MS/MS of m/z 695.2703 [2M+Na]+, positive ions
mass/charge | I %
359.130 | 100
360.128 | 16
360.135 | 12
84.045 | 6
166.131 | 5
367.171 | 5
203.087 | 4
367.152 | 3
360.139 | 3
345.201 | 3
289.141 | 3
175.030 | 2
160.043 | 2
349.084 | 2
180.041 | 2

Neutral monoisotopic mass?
336.1398
Formula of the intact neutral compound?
C16H18F2N4O2
What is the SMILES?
CC(C)(C)n1cc(NC(=O)CNC(=O)c2cc(F)cc(F)c2)cn1
Instrument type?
Bruker timsTOF Pro 2
Which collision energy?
20/40/60 eV combined
CCS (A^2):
263.5
